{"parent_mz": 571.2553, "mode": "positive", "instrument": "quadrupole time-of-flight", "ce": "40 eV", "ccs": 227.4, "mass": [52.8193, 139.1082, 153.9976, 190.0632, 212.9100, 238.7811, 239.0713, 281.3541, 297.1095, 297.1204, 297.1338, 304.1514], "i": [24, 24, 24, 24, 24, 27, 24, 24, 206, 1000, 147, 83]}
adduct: [2M+Na]+
formula: C15H18N2O3
fragments: 297.1204 C15H18N2NaO3+
groups: methoxy; benzene ring
smiles: c1ccc(-c2noc(=O)n2CC=C(C)COC)c(C)c1
name: 4-(4-methoxy-3-methylbut-2-en-1-yl)-3-(2-methylphenyl)-4,5-dihydro-1,2,4-oxadiazol-5-one
